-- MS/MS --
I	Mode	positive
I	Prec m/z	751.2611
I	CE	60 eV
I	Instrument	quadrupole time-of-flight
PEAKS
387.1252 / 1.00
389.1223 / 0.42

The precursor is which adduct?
[2M+Na]+
Neutral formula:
C19H22ClFN2O2
